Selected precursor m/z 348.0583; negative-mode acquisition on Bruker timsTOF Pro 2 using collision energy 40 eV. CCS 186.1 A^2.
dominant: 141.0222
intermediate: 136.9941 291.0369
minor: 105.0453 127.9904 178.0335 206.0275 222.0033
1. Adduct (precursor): [M-H]-
2. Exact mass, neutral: 349.0652
3. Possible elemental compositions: C16H16ClN3O2S (+1.1 ppm), C19H9F2N3O2 (-2.0 ppm), C18H17Cl2NO2 (+5.6 ppm), C11H10F3N5O5 (+6.2 ppm), C12H22Cl2FNO3S (-7.4 ppm); 104 CHNOPSFCl formulas within 10 ppm
4. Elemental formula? C16H16ClN3O2S
5. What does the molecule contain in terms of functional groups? amide, pyridine, thiophene, aryl chloride
6. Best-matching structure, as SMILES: Cc1cc(NC(=O)C2CC2)sc1C(=O)N(C)c1ccc(Cl)cn1
